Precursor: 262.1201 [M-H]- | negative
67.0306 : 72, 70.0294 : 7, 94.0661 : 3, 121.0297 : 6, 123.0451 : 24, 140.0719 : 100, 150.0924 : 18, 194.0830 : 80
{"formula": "C13H17N3O3", "fragments": "194.0830 C10H12NO3-; 150.0924 C9H12NO-; 140.0719 C7H10NO2-; 123.0451 C7H7O2-; 121.0297 C7H5O2-; 94.0661 C6H8N-; 70.0294 C3H4NO-; 67.0306 C3H3N2-", "groups": "carboxylic acid; amide; pyrazole", "smiles": "O=C(CCn1cccn1)NC1CC2CC2(C(=O)O)C1", "instrument": "Bruker timsTOF Pro 2", "collision_energy": "40 eV", "ccs": "159.2"}
